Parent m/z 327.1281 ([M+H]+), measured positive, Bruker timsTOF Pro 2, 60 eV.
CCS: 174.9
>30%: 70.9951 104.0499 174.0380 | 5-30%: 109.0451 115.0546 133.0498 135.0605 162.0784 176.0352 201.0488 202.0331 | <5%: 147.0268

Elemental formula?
C17H18N4OS
Can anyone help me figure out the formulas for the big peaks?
202.0331 C11H8NOS+; 201.0488 C11H9N2S+; 174.0380 C10H8NS+
Molecular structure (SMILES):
O=C(Cc1csc(-c2ccccc2)n1)NCCCn1ccnc1
